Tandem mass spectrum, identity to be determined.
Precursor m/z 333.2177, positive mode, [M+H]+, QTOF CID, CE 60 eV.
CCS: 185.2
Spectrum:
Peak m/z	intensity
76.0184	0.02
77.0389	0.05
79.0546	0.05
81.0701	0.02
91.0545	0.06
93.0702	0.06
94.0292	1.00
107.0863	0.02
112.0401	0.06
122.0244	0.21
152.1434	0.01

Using [M+H]+, the arithmetic 333.2177 - 1.0073 gives 332.2104 Da for M.
Formula: C19H28N2O3, +1.3 ppm, RDBE 7 (one of 18 candidates at 10 ppm).
MS2 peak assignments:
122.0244 C6H4NO2+, loss of C13H25NO
94.0292 C5H4NO+, loss of C14H25NO2
93.0702 C7H9+, loss of C12H20N2O3
91.0545 C7H7+, loss of C12H22N2O3
77.0389 C6H5+, loss of C13H24N2O3
ID: CC(C)Oc1ccc(C(=O)N2CCCC2C2CCCCC2O)nc1  FORMULA: C19H28N2O3
